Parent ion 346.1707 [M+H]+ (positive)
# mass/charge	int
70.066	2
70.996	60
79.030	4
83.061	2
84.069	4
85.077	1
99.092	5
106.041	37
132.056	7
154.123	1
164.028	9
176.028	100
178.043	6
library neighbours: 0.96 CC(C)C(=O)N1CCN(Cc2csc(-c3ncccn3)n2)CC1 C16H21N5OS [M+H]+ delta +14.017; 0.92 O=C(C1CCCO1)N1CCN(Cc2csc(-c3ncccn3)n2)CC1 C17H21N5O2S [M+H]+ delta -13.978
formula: C17H23N5OS
name: 3-methyl-1-(4-{[2-(pyrimidin-2-yl)-1,3-thiazol-4-yl]methyl}piperazin-1-yl)butan-1-one
smiles: CC(C)CC(=O)N1CCN(Cc2csc(-c3ncccn3)n2)CC1
instrument: Bruker timsTOF Pro 2
collision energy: 60 eV
ccs: 189.7
